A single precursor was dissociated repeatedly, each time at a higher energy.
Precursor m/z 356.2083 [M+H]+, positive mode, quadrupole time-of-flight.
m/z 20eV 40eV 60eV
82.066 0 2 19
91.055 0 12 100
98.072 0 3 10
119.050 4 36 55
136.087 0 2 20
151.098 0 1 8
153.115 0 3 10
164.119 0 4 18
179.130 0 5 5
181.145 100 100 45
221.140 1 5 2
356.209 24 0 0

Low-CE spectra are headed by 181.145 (C9H17N4+); high-CE spectra are headed by 91.055 (C7H7+).
fragments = 181.145 C9H17N4+, 164.119 C9H14N3+, 136.087 C7H10N3+, 119.050 C8H7O+, 98.072 C4H8N3+, 91.055 C7H7+, 82.066 C5H8N+
formula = C19H25N5O2
smiles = CCn1cnnc1C1CCN(C(=O)CNC(=O)c2ccccc2C)CC1
